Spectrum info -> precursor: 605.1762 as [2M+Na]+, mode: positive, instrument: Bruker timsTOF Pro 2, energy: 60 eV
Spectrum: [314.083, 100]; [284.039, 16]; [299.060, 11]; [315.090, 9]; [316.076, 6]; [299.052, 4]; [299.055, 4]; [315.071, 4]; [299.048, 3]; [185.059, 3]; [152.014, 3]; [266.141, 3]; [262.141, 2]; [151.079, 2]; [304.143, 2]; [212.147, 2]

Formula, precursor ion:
C30H34N2NaO6S2+
Deduce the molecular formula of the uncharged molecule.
C15H17NO3S
Which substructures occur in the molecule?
amide; methoxy; benzene ring; thiophene
Output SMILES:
COc1ccc(OC)c(CNC(=O)Cc2cccs2)c1
Title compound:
N-[(2,5-dimethoxyphenyl)methyl]-2-(thiophen-2-yl)acetamide
